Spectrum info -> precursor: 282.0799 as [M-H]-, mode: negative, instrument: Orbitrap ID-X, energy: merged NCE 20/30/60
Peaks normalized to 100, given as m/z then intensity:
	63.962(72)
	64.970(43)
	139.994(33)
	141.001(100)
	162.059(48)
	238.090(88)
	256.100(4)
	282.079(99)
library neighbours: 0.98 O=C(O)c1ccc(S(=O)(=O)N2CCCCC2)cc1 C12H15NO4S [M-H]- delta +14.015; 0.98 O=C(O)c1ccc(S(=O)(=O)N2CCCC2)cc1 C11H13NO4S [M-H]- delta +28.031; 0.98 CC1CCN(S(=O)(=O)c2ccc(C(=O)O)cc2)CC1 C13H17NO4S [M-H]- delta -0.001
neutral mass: 283.0878
formula: C13H17NO4S
fragments: 238.090 C12H16NO2S-, 162.059 C6H12NO2S-, 141.001 C6H5O2S-, 64.970 HO2S-, 63.962 O2S-
smiles: CC1CCCN(S(=O)(=O)c2ccc(C(=O)O)cc2)C1
name: 4-[(3-methylpiperidin-1-yl)sulfonyl]benzoic acid
